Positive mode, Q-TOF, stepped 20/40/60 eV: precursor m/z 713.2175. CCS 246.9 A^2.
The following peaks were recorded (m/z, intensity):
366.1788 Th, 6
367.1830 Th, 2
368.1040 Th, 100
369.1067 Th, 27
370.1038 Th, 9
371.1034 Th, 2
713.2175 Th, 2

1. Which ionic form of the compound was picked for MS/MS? [2M+Na]+
2. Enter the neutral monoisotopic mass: 345.1147
3. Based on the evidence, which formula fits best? C17H19N3O3S
4. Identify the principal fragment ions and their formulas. 368.1040 C17H19N3NaO3S+
5. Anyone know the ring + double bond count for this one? 10
